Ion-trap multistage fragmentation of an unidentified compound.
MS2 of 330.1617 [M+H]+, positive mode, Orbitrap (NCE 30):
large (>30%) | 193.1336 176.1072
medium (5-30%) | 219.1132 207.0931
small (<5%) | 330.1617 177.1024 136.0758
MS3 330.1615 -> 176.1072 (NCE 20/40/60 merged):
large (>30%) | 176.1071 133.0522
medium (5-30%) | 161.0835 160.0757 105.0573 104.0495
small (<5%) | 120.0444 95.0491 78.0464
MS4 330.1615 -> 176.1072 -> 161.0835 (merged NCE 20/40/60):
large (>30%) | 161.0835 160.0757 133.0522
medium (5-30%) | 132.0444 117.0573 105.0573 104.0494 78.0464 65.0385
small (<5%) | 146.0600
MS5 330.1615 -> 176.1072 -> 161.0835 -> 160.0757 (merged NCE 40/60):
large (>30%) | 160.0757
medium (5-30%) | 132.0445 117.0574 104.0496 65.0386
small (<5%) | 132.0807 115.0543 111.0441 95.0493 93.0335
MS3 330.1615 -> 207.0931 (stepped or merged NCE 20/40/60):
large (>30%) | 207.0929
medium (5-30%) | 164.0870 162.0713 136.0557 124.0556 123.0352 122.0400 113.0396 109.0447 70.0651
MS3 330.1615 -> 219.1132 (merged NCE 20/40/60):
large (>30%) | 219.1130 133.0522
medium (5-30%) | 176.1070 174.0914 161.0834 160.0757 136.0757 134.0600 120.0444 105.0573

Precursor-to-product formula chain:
C18H21FN3O2+ -(C7H7FN2O)-> C11H14NO+ -(CH3)-> C10H11NO+ -(H)-> C10H10NO+
C18H21FN3O2+ -(C7H9NO)-> C11H12FN2O+
C18H21FN3O2+ -(C6H6FN)-> C12H15N2O2+
Question: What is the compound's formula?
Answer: C18H20FN3O2
Question: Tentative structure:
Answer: COc1ccccc1N1CCC(NC(=O)Nc2cccc(F)c2)C1
